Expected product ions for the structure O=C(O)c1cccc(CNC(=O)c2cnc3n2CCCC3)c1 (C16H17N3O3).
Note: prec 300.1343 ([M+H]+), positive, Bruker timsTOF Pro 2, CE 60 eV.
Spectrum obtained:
81.0448 999 C4H5N2+
82.0526 796 C4H6N2+
135.0445 760 C8H7O2+
123.0921 637 C7H11N2+
149.0716 565 C8H9N2O+
107.0243 455 C5H3N2O+
77.0387 449 C6H5+
164.0824 306 C8H10N3O+
121.0765 253 C7H9N2+
122.0839 239 C7H10N2+
79.0542 221 C6H7+
94.0653 179
Ion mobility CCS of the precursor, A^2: 173.1
